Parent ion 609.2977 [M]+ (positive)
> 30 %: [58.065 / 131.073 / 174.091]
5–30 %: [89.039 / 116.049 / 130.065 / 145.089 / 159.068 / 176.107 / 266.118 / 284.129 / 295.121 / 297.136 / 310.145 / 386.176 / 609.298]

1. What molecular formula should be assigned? C37H41N2O6+
2. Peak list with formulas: 58.065 C3H8N+
3. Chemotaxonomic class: Organooxygen compounds / Ethers
4. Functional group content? phenol, methoxy, tertiary amine, quaternary ammonium, benzene ring
5. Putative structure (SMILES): COc1cc2c3cc1Oc1cc(ccc1O)CC1c4c(cc(OC)c(O)c4Oc4ccc(cc4)CC3N(C)CC2)CC[N+]1(C)C
6. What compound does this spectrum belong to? tubocurarine chloride
7. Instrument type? Orbitrap ID-X, MSn scans merged into one pseudo-MS2
8. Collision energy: stepped or merged NCE 20/40/45/60
